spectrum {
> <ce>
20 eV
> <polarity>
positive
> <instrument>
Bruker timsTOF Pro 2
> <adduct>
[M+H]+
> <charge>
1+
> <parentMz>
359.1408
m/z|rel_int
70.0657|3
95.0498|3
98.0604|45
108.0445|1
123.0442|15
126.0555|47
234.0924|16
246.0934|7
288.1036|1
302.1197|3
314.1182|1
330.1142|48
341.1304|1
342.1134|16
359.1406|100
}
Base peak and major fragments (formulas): 342.1134 C19H17FNO4+, 330.1142 C18H17FNO4+, 234.0924 C13H13FNO2+, 126.0555 C6H8NO2+, 98.0604 C5H8NO+
Q: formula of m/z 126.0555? C6H8NO2+
Neutral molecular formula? C19H19FN2O4
What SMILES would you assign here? COc1ccccc1Oc1ccc(NC(=O)C2CCC(=O)NC2)cc1F
Common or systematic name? N-[3-fluoro-4-(2-methoxyphenoxy)phenyl]-6-oxopiperidine-3-carboxamide
